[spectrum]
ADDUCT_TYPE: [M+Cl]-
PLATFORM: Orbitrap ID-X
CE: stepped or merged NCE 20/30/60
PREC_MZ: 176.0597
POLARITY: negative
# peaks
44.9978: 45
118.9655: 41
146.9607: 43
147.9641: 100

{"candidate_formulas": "C6H11N3O (+0.6 ppm)", "formula": "C6H11N3O"}
